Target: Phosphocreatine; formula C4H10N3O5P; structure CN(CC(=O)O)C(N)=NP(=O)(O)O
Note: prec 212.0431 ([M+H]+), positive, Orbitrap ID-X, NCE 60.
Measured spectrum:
m/z: 43.029 44.013 44.049 87.055 90.055 98.000 98.984 114.066 122.995 123.979
norm. int.: 18 6 100 3 5 3 5 4 5 22
ion: [CH3N2+] [CH2NO+] [C2H6N+] [C3H7N2O+] [C3H8NO2+] - - [C4H8N3O+] [CH4N2O3P+] -
